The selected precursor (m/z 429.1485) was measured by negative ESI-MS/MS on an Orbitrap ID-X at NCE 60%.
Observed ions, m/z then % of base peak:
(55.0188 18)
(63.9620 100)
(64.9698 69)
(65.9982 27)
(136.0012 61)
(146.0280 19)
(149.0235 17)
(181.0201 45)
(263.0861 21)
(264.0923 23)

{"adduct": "[M-H]-", "formula": "C22H26N2O5S", "precursor_ion": "C22H25N2O5S-", "smiles": "c1(OC)cc(OC)ccc1C(=O)N1CCc2cc(S(=O)(=O)NC3CCCC3)ccc21"}
